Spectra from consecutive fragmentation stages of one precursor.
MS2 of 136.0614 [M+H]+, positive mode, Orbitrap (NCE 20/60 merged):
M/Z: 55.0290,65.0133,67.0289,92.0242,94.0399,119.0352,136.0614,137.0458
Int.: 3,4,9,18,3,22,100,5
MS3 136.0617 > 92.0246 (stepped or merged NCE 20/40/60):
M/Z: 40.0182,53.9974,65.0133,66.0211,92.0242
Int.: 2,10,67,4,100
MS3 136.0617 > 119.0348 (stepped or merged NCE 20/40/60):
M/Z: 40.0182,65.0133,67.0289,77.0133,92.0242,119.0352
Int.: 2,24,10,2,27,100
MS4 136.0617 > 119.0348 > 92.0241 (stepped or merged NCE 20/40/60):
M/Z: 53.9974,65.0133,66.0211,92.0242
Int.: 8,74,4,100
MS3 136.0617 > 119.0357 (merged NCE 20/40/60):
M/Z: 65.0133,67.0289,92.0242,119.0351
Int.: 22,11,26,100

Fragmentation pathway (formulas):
C5H6N5+ -(CH4N2)-> C4H2N3+
C5H6N5+ -(H3N)-> C5H3N4+ -(CHN)-> C4H2N3+
- State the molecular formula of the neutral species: C5H5N5
- Structure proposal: Nc1ncnc2nc[nH]c12
- Any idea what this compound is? adenine
